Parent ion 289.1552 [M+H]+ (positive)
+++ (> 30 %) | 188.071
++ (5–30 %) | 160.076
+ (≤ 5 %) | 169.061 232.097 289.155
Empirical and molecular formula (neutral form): C16H20N2O3. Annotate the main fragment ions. 188.071 C11H10NO2+; 160.076 C10H10NO+. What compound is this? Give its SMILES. COC1CCN(C(=O)c2ccc(C(=O)NC3CC3)cc2)C1. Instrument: Orbitrap ID-X. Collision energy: 30% (normalized).
